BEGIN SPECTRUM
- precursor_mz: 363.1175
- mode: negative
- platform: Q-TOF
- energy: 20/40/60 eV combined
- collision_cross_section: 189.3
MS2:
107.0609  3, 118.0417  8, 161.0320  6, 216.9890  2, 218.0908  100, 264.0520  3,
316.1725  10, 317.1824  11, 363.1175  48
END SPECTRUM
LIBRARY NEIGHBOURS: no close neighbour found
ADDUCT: [M-H]-
FORMULA: C16H15F3N6O
SMILES: O=C(c1cnn2cccnc12)N1CCCC(c2cc(C(F)(F)F)[nH]n2)C1
